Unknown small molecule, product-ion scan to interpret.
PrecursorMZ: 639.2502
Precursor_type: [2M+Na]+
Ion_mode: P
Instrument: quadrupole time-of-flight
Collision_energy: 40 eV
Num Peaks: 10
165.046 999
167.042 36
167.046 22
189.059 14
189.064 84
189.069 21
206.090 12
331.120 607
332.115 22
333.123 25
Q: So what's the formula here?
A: C14H20N4O2S
Q: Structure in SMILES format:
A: N(CCc1ncc(C)s1)C(=O)Nc1cc(C(C)(C)C)on1
